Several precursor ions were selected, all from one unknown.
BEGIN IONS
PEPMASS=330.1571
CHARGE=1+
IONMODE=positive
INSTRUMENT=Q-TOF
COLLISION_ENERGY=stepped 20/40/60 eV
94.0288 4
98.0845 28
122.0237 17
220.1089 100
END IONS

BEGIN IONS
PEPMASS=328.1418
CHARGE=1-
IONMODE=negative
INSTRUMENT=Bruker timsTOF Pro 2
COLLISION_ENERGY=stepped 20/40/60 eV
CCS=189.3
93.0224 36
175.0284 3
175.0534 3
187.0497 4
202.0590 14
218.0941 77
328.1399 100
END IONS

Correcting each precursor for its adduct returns 329.1498 from 330.1571 as [M+H]+, 329.1491 from 328.1418 as [M-H]-.
{"formula": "C16H19N5O3", "fragments": "from the [M+H]+ precursor, 220.1089 C11H14N3O2+; 122.0237 C6H4NO2+; 98.0845 C5H10N2+; 94.0288 C5H4NO+", "smiles": "CN1CCN(C(=O)c2cncc(O)c2)CC1c1nc(C2CC2)no1"}
